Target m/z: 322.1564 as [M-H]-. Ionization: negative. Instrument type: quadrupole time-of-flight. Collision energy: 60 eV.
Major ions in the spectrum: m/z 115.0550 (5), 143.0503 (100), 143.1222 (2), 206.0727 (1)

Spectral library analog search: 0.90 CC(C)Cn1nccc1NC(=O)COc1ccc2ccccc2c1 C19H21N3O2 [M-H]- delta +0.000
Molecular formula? C19H21N3O2
Which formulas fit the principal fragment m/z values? 143.0503 C10H7O-, 115.0550 C9H7-
In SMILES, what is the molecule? CC(C)Cn1nccc1NC(=O)COc1cccc2ccccc12
